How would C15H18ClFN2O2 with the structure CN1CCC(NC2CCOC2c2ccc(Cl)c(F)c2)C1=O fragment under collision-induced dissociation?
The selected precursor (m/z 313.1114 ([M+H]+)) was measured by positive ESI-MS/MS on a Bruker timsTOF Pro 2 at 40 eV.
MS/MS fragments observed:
98.0612:5%
133.0444:5%
134.0525:5%
143.0063:100%
146.0528:8%
156.9853:14%
162.0719:10%
168.0133:4%
169.0217:8%
171.0017:4%
182.0184:4%
185.0405:34%
196.0324:5%
197.0417:13%
199.0335:5%
212.0654:9%
236.0635:3%
283.1022:7%
CCS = 174.8
